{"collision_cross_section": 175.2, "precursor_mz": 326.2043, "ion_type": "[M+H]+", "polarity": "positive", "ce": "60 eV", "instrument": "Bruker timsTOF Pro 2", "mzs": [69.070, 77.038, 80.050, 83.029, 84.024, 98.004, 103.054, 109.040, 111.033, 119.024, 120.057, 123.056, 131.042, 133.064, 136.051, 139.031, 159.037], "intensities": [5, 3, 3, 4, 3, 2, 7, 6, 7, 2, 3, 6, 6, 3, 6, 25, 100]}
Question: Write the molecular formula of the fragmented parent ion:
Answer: C17H26F2N3O+
Question: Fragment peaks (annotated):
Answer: 159.037 C6H5F2N2O+, 139.031 C6H4FN2O+, 131.042 C5H5F2N2+, 123.056 C6H7N2O+, 109.040 C5H5N2O+, 80.050 C5H6N+, 69.070 C5H9+
Question: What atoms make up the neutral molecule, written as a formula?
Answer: C17H25F2N3O
Question: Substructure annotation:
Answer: amide; pyrazole
Question: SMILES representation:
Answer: C1CC(CC)CCC1N(C(=O)c1cnn(C)c1C(F)F)C1CC1
